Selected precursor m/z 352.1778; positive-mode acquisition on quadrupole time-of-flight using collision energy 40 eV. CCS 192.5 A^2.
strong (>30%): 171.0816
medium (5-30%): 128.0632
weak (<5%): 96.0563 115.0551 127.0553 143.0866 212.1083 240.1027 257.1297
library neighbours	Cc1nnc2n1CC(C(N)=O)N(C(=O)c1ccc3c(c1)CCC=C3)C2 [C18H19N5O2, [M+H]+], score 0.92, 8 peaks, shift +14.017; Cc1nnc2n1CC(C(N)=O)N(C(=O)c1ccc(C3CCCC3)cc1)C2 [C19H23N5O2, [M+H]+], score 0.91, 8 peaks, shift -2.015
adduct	[M+H]+
neutral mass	351.1695
formula	C19H21N5O2
smiles	Cc1nnc2n1CC(C(N)=O)N(C(=O)c1ccc(C3=CCCC3)cc1)C2
name	7-[4-(cyclopent-1-en-1-yl)benzoyl]-3-methyl-5H,6H,7H,8H-[1,2,4]triazolo[4,3-a]pyrazine-6-carboxamide
